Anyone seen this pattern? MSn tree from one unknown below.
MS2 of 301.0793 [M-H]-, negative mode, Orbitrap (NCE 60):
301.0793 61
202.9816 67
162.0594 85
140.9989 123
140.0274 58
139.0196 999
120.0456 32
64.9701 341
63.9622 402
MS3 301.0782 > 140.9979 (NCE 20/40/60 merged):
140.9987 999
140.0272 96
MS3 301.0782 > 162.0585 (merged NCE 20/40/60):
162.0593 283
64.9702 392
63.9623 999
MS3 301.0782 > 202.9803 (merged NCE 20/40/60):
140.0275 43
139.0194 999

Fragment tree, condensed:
C13H18ClN2O2S- -(C7H6ClN)-> C6H12NO2S-
C13H18ClN2O2S- -(C6H12N)-> C7H6ClNO2S-
{"formula": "C13H19ClN2O2S", "smiles": "Cc1ccc(Cl)cc1NS(=O)(=O)N1CCC(C)CC1"}
